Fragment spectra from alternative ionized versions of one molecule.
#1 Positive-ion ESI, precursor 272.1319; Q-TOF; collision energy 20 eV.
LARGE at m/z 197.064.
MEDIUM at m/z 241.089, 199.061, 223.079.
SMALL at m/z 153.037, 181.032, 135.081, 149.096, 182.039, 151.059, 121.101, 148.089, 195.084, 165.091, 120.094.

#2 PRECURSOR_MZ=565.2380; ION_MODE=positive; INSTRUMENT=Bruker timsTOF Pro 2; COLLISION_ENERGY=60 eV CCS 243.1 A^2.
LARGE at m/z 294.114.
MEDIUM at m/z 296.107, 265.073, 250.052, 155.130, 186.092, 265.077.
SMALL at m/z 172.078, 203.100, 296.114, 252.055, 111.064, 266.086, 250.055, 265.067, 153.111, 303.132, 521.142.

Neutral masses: 271.1246 from 272.1319 as [M+H]+, 271.1244 from 565.2380 as [2M+Na]+.
- Which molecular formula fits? C13H21NO3S
- Which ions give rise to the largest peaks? from the [2M+Na]+ precursor, 294.114 C13H21NNaO3S+, 250.052 C10H13NNaO3S+
- Output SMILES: CCOc1cc(C)c(C(C)C)cc1S(=O)(=O)NC
